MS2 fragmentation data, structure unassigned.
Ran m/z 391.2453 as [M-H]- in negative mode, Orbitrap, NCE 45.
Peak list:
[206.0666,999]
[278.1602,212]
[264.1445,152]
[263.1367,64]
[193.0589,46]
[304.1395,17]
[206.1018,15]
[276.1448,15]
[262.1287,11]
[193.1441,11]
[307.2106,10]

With [M-H]- as the ion type, we get M = 391.2453 + 1.0073 = 392.2526.
Filtering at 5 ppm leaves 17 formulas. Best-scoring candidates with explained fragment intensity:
C14H33ClN10O -0.4 ppm, 30%
C19H40N2O2S2 -1.4 ppm, 96%
C19H35ClF2N4 +1.9 ppm, 96%
C19H32N6O3 -2.6 ppm, 98%
Top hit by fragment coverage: C19H32N6O3 [-2.6 ppm, RDBE 7]
Interpreting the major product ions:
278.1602 C13H20N5O2-, loss of C6H11NO
264.1445 C12H18N5O2-, loss of C7H13NO
263.1367 C12H17N5O2-, loss of C7H14NO
206.0666 C8H8N5O2-, loss of C11H23NO
193.0589 C7H7N5O2-, loss of C12H24NO
Pretty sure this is C(C)(C)CCNC(=O)Cn1c(NCCC(C)C)nc2c1c(=O)n(C)c(=O)n2C - formula checks out as C19H32N6O3.
Q: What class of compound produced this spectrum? Imidazopyrimidines / Purines and purine derivatives
